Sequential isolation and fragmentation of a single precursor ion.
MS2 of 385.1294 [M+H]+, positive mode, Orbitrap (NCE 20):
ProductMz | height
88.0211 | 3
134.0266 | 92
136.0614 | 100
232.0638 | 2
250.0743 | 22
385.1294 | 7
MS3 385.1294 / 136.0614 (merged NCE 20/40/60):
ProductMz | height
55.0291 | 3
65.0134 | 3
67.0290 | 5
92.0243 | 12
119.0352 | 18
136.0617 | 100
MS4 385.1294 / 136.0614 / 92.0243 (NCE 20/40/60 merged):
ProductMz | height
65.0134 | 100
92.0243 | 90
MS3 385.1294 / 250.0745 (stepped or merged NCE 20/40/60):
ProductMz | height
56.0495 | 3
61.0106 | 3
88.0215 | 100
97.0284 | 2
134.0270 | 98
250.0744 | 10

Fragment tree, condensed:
C14H21N6O5S+, minus C9H15NO5S gives C5H6N5+, minus CH4N2 gives C4H2N3+
C14H21N6O5S+, minus C5H5N5 gives C9H16NO5S+
Provide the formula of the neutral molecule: C14H20N6O5S
Is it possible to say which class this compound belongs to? 5-deoxy-5-thionucleosides
2D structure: Nc1ncnc2c1ncn2C1OC(CSCCC(N)C(=O)O)C(O)C1O
Compound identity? S-adenosylhomocysteine
